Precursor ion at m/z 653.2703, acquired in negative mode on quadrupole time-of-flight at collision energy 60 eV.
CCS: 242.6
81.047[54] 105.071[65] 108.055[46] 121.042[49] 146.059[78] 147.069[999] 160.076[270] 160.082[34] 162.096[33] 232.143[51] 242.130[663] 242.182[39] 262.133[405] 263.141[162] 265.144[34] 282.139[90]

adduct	[2M-H]-
formula	C15H19F2N3O3
precursor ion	C30H37F4N6O6-
fragments	242.130 C14H16N3O-; 108.055 C5H6N3-; 105.071 C8H9-
smiles	Cn1nccc1C(NC(=O)CC12CCCCC1C2(F)F)C(=O)O
